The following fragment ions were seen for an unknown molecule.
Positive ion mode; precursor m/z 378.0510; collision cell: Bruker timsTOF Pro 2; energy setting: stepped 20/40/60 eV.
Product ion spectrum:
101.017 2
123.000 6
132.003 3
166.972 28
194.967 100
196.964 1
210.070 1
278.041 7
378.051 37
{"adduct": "[M+H]+", "neutral_mass": "377.0423", "precursor_ion": "C17H17ClN3OS2+", "fragments": "278.041 C14H13ClNOS+; 194.967 C9H4ClOS+; 166.972 C8H4ClS+", "formula": "C17H16ClN3OS2", "rdbe": "11", "groups": "amide; aniline nitrogen; benzene ring; piperidine; thiophene; thiazole; aryl chloride", "smiles": "O=C(c1sc2ccccc2c1Cl)N1CCC(Nc2nccs2)CC1"}
